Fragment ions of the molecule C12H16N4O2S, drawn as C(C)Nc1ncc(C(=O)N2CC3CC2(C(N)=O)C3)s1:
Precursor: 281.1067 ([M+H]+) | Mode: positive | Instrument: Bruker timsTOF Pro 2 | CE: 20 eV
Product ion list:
{Mz 127.0332 Int 3; Mz 155.0283 Int 100; Mz 236.0862 Int 8; Mz 264.0808 Int 49; Mz 281.1074 Int 13}
